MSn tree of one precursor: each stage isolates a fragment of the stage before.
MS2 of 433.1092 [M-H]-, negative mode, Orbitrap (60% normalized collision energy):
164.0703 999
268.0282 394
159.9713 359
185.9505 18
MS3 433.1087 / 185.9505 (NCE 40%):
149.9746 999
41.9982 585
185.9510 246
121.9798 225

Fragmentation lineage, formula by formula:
C22H23Cl2N2O3-, minus C15H21NO2 gives C7H2Cl2NO-
{"formula": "C22H24Cl2N2O3", "smiles": "O=C(Nc1ccc(Cl)c(Cl)c1)C1CCC(N2C(=O)C3C4CCC(C4)C3C2=O)CC1"}
